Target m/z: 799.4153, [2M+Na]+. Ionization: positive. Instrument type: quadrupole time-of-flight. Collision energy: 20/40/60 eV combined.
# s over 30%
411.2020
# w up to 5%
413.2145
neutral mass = 388.2111
formula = C20H28N4O4
